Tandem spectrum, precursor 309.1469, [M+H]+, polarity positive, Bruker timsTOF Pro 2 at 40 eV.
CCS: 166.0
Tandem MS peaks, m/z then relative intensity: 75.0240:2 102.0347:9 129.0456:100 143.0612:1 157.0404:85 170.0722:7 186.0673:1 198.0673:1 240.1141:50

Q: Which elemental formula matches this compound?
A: C16H16N6O
Q: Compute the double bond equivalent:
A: 12
Q: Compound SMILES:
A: O=C(c1ccnc2ccncc12)N1CCCC1Cn1ccnn1
